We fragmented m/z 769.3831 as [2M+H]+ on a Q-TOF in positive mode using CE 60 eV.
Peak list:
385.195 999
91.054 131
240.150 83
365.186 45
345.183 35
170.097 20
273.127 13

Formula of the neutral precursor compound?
C20H22F2N6
Main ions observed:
385.195 C20H23F2N6+; 91.054 C7H7+
Structural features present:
tertiary amine, benzene ring, piperidine, pyrrolidine
Inferred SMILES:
FC(F)c1nnc2ccc(N3CC4CCN(Cc5ccccc5)CC4C3)nn12
